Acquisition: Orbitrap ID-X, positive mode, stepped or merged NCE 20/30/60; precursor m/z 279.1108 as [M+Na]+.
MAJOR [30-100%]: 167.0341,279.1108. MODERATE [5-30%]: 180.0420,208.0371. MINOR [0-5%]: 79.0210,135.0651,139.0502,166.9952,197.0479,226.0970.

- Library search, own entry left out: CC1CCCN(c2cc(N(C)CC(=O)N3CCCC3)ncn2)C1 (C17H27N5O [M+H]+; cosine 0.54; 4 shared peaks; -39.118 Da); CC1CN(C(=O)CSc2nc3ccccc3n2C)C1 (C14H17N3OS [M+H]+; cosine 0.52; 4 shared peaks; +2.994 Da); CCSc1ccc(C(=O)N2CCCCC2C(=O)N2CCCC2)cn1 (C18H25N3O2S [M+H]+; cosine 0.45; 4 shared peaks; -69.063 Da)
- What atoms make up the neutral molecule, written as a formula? C15H16N2O2
- Tentative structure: CC1CN(C(=O)COc2cccc3cccnc23)C1
